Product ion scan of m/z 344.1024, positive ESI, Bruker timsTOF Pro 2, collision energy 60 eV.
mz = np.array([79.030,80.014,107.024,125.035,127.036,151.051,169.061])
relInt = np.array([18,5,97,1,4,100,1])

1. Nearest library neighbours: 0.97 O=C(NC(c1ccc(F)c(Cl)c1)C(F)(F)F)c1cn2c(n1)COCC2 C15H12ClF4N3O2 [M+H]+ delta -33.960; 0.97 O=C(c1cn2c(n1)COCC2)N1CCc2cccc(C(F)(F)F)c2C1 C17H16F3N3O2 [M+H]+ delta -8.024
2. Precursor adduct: [M+H]+
3. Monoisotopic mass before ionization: 343.0944
4. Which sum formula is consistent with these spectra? C15H13F4N3O2
5. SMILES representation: c1(C(=O)NC(c2cc(F)ccc2F)C(F)F)cn2c(n1)COCC2
